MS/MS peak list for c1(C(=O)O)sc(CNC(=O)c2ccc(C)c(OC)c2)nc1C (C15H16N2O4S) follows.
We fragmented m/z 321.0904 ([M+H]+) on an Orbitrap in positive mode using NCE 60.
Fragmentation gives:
# Strong (over 30%)
91.0539	139.0751	149.0594
# Medium (5 to 30%)
65.0383	77.0383	93.0696	95.0488	106.0410	109.0645	119.0600	121.0645	149.0711
